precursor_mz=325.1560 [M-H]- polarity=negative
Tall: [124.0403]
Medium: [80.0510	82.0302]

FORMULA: C19H22N2O3
GROUPS: amide; benzene ring; pyridine
SMILES: C(CC(=O)NC1c2ccccc2CC1C)n1c(C)cc(O)cc1=O
NAME: 3-(4-hydroxy-6-methyl-2-oxo-1,2-dihydropyridin-1-yl)-N-(2-methyl-2,3-dihydro-1H-inden-1-yl)propanamide
INSTRUMENT: Bruker timsTOF Pro 2
COLLISION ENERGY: 40 eV
CCS: 181.7
